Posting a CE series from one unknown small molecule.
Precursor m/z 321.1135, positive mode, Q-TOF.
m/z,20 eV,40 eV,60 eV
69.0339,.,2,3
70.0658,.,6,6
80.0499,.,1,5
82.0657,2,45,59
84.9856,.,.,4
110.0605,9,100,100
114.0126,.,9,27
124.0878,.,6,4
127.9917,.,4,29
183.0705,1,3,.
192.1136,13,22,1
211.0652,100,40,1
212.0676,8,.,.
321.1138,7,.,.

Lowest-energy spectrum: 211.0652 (C8H11N4OS+) on top. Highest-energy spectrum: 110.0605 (C6H8NO+) on top.
{"adduct": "[M+H]+", "formula": "C13H16N6O2S", "smiles": "O=C(CN1CCCC1c1noc(C2CC2)n1)Nc1nncs1"}
